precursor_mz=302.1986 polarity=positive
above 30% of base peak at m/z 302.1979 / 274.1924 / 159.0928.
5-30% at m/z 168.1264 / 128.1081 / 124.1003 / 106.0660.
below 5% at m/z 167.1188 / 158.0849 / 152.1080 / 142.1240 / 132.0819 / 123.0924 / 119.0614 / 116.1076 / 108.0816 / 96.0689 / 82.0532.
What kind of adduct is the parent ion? [M+H]+. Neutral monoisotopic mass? 301.1903. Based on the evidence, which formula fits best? C16H23N5O. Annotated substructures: tertiary amine; pyridine; morpholine. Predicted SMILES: Cc1ncccc1Cn1cc(CN2CC(C)OC(C)C2)nn1. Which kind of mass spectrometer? Bruker timsTOF Pro 2. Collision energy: 20 eV. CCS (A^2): 178.6.
